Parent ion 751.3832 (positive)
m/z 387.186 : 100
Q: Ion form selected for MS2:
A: [2M+Na]+
Q: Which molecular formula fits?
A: C20H26F2N2O2
Q: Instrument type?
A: Bruker timsTOF Pro 2
Q: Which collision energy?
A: 40 eV
Q: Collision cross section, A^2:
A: 264.4
